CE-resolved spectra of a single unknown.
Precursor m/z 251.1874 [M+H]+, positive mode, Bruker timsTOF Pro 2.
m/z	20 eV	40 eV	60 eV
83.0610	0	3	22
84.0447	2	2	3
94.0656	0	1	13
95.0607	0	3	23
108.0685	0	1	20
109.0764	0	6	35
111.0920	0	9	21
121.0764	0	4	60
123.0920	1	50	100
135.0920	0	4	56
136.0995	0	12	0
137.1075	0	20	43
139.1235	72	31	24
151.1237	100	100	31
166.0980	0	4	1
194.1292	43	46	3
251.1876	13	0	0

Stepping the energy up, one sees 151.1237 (C9H15N2+) lose its lead to 123.0920 (C7H11N2+).
Key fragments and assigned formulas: 194.1292 C10H16N3O+, 151.1237 C9H15N2+, 139.1235 C8H15N2+, 137.1075 C8H13N2+, 136.0995 C8H12N2+, 135.0920 C8H11N2+, 123.0920 C7H11N2+, 121.0764 C7H9N2+. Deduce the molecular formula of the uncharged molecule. C13H22N4O. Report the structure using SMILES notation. CCc1nn(C)c(CC)c1CNC(=O)N1CCC1. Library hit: N-[(3,5-diethyl-1-methyl-1H-pyrazol-4-yl)methyl]azetidine-1-carboxamide.
